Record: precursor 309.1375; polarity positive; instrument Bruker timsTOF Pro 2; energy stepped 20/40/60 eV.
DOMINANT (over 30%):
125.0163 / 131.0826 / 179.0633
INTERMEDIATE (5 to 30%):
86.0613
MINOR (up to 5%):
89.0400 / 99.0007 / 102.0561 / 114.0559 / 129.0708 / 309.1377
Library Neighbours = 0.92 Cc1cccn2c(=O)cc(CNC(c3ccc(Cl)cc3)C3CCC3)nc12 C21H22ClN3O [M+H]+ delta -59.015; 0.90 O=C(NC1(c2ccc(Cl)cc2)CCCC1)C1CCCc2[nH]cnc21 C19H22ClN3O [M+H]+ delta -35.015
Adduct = [M+H]+
Candidate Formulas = C16H21ClN2O2 (+3.5 ppm), C14H17FN4O3 (+5.7 ppm), C12H25N2O3PS (-6.9 ppm), C13H25ClN2O2S (-7.5 ppm), C17H16N4O2 (+9.4 ppm); 36 CHNOPSFCl formulas within 10 ppm
Formula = C16H21ClN2O2
Fragments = 179.0633 C11H12Cl+, 131.0826 C5H11N2O2+, 125.0163 C7H6Cl+, 86.0613 C4H8NO+
Smiles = N(C(=O)C1CNCCO1)C1(c2ccc(Cl)cc2)CCCC1
